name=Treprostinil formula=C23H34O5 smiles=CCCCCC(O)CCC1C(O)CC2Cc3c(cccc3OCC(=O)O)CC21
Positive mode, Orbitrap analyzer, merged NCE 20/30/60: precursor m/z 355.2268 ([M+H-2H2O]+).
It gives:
{(355.2274 57) = C23H31O3+, (243.1015 59) = C15H15O3+, (215.0702 66) = C13H11O3+, (203.0701 100) = C12H11O3+, (145.0644 93) = C10H9O+, (95.0851 94) = C7H11+, (81.0695 64) = C6H9+, (67.0539 86) = C5H7+}
